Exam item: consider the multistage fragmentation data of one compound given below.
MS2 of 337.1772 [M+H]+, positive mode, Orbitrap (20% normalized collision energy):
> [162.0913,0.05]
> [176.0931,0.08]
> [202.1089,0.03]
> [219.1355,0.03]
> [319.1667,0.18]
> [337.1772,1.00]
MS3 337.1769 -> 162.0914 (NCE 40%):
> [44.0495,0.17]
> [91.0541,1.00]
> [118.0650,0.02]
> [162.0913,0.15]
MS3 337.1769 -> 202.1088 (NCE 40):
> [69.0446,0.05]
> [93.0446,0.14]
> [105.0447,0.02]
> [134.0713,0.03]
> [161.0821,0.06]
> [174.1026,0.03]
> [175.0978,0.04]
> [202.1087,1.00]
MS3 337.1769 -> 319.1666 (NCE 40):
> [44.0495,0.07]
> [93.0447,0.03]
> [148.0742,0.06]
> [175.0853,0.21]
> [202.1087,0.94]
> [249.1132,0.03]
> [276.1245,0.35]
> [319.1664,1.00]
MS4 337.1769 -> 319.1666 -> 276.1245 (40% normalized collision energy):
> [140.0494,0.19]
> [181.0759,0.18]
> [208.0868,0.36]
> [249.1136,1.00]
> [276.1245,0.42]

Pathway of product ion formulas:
C18H21N6O+ -(C8H9N5)-> C10H12NO+
C18H21N6O+ -(C8H9NO)-> C10H12N5+
C18H21N6O+ -(H2O)-> C18H19N6+ -(C2H5N)-> C16H14N5+
Molecular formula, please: C18H20N6O. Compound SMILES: Cc1nc(NCCNC(=O)Cc2ccccc2)cc(-n2cccn2)n1.
